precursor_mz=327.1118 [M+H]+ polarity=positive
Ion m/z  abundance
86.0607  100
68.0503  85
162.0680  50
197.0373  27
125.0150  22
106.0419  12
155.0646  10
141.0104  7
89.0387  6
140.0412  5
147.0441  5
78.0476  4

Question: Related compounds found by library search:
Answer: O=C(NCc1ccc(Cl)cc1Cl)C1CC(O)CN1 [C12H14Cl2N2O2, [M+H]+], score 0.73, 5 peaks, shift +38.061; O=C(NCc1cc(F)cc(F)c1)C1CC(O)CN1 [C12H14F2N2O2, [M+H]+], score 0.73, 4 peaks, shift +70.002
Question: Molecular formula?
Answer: C15H19ClN2O4
Question: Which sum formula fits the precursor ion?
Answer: C15H20ClN2O4+
Question: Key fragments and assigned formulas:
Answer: 155.0646 C9H12Cl+; 86.0607 C4H8NO+; 68.0503 C4H6N+
Question: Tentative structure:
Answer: C1(C(=O)NCCc2cc(Cl)c3c(c2)OCCO3)CC(O)CN1
Question: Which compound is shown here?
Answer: N-[2-(8-chloro-2,3-dihydro-1,4-benzodioxin-6-yl)ethyl]-4-hydroxypyrrolidine-2-carboxamide
Question: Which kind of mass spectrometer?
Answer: Bruker timsTOF Pro 2
Question: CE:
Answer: 60 eV
